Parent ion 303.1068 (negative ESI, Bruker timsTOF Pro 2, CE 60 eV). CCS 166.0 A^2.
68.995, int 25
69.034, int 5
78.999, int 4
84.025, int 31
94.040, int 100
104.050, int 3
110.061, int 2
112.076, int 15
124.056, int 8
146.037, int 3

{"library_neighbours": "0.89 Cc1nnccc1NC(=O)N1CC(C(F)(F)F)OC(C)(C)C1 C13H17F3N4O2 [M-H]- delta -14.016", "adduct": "[M-H]-", "neutral_mass": "304.1147", "formula": "C12H15F3N4O2", "smiles": "CC1(C)CN(C(=O)Nc2ccnnc2)CC(C(F)(F)F)O1"}
